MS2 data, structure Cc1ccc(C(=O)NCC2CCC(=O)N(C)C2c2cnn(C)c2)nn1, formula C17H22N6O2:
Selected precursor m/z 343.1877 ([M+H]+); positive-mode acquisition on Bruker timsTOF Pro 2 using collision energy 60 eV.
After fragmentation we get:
[133.0772,100.0] "C8H9N2+", [106.0662,12.5] "C7H8N+", [118.0533,9.7] "C7H6N2+", [147.0927,8.8] "C9H11N2+", [121.0407,8.8] "C6H5N2O+", [121.0769,7.4] "C7H9N2+", [132.0693,6.8] "C8H8N2+", [77.0396,5.4], [119.0612,5.0] "C7H7N2+", [79.0551,4.8], [120.0813,4.2] "C8H10N+", [150.0669,4.1] "C7H8N3O+", [104.0504,3.7] "C7H6N+", [93.0452,3.6] "C5H5N2+", [130.0654,3.4] "C9H8N+", [131.0615,3.4] "C8H7N2+", [92.0499,3.3] "C6H6N+", [116.0506,3.2] "C8H6N+", [95.0609,3.2] "C5H7N2+", [132.0814,3.0] "C9H10N+"
